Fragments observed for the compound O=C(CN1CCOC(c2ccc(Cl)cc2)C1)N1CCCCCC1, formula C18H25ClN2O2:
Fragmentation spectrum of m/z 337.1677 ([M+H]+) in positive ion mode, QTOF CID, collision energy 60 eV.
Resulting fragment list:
strong (>30%): 103.054 125.016 130.065 144.081
medium (5-30%): 139.031 145.089 180.058
Collision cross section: 187.8
